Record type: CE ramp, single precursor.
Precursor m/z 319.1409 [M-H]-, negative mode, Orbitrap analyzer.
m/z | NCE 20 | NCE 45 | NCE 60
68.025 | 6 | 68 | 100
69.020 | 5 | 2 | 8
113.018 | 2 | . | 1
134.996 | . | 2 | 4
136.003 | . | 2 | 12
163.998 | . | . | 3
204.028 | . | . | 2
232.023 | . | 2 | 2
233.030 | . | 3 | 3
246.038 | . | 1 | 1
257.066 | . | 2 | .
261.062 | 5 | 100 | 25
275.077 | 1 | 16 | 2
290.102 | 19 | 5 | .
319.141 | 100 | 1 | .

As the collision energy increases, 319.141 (C15H19N4O4-) gives way to 68.025 (C2H2N3-) as the dominant ion.
- What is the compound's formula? C15H20N4O4
- Annotation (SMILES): CCOc1cc(C(=O)Nn2cnnc2)cc(OCC)c1OCC
